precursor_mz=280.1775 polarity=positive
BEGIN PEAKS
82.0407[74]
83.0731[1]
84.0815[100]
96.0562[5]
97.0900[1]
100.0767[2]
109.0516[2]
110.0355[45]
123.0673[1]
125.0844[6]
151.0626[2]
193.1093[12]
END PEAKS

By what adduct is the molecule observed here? [M+H]+. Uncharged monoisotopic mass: 279.1695. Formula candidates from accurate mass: C10H22FN5O3 (-1.6 ppm), C13H21N5O2 (+2.5 ppm), C13H29NOS2 (+4.2 ppm), C8H22ClN9 (+5.6 ppm); 8 CHNOPSFCl formulas within 10 ppm. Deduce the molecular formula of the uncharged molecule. C13H21N5O2. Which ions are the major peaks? 193.1093 C9H13N4O+, 110.0355 C4H4N3O+, 84.0815 C5H10N+, 82.0407 C3H4N3+. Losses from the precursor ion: C4H9NO (morpholine) to 193.1093. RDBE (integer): 6. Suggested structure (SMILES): O=C(Cc1nc[nH]n1)N1CCCC1CN1CCOCC1. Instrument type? Bruker timsTOF Pro 2. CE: 60 eV. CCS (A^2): 161.4.
